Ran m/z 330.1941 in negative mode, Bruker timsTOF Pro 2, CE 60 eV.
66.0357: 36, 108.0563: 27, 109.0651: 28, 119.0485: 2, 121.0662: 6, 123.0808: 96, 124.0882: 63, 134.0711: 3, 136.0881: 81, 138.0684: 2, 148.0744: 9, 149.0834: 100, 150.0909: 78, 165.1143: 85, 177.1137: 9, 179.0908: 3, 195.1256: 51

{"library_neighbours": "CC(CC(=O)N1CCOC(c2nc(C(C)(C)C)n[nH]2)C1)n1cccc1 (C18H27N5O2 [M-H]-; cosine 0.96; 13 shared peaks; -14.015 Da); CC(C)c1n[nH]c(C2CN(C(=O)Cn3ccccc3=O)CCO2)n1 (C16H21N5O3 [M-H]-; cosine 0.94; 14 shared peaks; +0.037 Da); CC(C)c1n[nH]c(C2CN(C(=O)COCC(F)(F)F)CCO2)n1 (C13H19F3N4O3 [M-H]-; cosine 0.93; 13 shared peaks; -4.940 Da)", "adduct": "[M-H]-", "formula": "C17H25N5O2", "fragments": "165.1143 C8H13N4-; 150.0909 C9H12NO-; 149.0834 C7H9N4-; 136.0881 C7H10N3-; 124.0882 C6H10N3-", "groups": "amide; morpholine", "smiles": "CC(C)c1n[nH]c(C2CN(C(=O)CC(C)n3cccc3)CCO2)n1", "name": "1-{2-[3-(propan-2-yl)-1H-1,2,4-triazol-5-yl]morpholin-4-yl}-3-(1H-pyrrol-1-yl)butan-1-one"}
